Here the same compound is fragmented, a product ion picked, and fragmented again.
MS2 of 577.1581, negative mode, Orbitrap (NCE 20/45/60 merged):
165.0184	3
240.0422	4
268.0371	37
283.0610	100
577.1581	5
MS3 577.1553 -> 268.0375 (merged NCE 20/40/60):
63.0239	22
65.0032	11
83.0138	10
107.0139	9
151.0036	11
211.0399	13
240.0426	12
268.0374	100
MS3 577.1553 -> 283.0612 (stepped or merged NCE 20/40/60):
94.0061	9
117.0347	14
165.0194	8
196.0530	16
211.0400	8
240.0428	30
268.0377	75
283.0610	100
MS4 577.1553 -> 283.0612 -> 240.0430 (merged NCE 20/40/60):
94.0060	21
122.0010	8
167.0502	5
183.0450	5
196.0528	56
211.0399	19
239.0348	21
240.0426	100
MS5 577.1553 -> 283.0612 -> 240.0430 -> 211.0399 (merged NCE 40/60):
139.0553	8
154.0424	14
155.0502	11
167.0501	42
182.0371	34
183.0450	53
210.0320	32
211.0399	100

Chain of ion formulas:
C27H29O14- -(C12H21O9)-> C15H8O5-
C27H29O14- -(C11H18O9)-> C16H11O5- -(C2H3O)-> C14H8O4- -(CHO)-> C13H7O3-
ADDUCT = [M-H]-
FORMULA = C27H30O14
NP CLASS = Shikimates and Phenylpropanoids / Flavonoids / Flavones
NAME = Yuankanin
SMILES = C1(Oc2cc(OC)cc3oc(-c4ccc(O)cc4)cc(=O)c23)OC(COC2OCC(O)C(O)C2O)C(O)C(O)C1O
MAIN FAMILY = Thymelaeaceae
